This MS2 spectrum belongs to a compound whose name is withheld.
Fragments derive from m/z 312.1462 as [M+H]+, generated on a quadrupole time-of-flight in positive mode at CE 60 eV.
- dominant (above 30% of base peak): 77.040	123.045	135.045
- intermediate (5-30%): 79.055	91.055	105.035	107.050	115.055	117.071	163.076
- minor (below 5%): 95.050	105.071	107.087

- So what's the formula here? C16H17N5O2
- Structure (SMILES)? n1cnc2nn(C)cc2c1NCc1ccc2c(c1)OCCCO2
